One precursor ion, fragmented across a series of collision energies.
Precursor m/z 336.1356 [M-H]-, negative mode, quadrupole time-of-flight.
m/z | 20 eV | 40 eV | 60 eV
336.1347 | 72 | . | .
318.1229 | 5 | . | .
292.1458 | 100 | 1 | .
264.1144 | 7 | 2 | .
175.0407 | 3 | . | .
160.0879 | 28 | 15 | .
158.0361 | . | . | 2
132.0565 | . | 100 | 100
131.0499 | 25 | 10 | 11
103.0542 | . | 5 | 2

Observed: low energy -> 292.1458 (C18H18N3O-) base peak; high energy -> 132.0565 (C7H6N3-) base peak.
1. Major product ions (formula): 292.1458 C18H18N3O-; 160.0879 C9H10N3-; 132.0565 C7H6N3-; 131.0499 C9H7O-
2. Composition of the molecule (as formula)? C19H19N3O3
3. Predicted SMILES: CCn1c(NC(=O)CCc2ccccc2C(=O)O)nc2ccccc21
